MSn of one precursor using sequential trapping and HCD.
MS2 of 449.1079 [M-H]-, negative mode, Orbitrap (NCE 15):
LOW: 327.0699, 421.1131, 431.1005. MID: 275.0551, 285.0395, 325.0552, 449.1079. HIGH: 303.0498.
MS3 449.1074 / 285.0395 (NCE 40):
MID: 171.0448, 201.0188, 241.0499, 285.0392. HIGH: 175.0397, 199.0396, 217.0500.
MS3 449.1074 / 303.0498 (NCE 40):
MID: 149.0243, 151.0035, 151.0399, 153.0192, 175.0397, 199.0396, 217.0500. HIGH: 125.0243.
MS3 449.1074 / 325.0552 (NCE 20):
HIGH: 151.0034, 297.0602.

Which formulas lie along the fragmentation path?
C21H21O11-, minus C6H12O5 gives C15H9O6-
C21H21O11-, minus C6H10O4 gives C15H11O7-
C21H21O11-, minus C7H8O2 gives C14H13O9-
{"formula": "C21H22O11", "smiles": "CC1OC(Oc2cc(O)c3c(c2)OC(c2ccc(O)c(O)c2)C(O)C3=O)C(O)C(O)C1O", "name": "Taxifolin 7-O-rhamnoside", "reported_from": "Hypericum japonicum"}
